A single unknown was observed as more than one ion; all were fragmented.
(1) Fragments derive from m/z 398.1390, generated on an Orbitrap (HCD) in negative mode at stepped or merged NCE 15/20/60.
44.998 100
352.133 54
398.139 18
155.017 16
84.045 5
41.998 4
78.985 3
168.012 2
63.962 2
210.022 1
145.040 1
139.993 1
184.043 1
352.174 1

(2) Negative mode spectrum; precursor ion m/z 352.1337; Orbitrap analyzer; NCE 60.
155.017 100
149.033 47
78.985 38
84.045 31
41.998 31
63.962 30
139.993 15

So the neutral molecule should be 353.1408 from 398.1390 as [M+HCOO]-, 353.1410 from 352.1337 as [M-H]-.
formula: C16H23N3O4S
fragments: from the [M+HCOO]- precursor, 352.133 C16H22N3O4S-; 155.017 C7H7O2S-; 84.045 C4H6NO-; 41.998 CNO-
smiles: CC(CN1CCCC1=O)NC(=O)NCc1ccc(S(C)(=O)=O)cc1
